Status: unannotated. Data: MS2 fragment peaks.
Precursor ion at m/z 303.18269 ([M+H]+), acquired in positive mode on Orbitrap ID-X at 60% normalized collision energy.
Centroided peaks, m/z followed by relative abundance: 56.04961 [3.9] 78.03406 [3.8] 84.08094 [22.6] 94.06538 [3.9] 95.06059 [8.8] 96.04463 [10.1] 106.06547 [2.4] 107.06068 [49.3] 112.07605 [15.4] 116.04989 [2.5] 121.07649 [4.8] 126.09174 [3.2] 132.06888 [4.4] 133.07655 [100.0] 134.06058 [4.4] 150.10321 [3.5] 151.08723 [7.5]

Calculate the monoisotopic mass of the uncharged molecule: 302.1743. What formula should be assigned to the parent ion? C16H23N4O2+. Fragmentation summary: 133.07655 C8H9N2+; 107.06068 C6H7N2+; 84.08094 C5H10N+. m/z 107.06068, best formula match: C6H7N2+. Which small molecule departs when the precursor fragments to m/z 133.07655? C8H14N2O2. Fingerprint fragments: 84.08094 = tetrahydropyridinium (piperidine type). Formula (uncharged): C16H22N4O2. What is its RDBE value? 8. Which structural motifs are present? amide, aniline nitrogen, pyridine, piperidine. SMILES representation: CC(=O)N1CCC(C(=O)NC2CN(c3ccccn3)C2)CC1.
